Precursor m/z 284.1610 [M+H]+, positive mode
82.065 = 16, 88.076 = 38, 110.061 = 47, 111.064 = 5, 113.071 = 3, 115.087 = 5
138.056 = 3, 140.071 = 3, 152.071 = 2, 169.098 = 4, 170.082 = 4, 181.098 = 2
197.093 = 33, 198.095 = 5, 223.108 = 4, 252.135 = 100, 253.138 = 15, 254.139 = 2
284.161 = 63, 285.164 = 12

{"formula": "C13H21N3O4", "smiles": "C(COC)N1CC(C(=O)N2CCCNC(=O)C2)CC1=O", "name": "4-[1-(2-methoxyethyl)-5-oxopyrrolidine-3-carbonyl]-1,4-diazepan-2-one", "instrument": "Bruker timsTOF Pro 2", "collision_energy": "20/40/60 eV combined", "ccs": "163.1"}
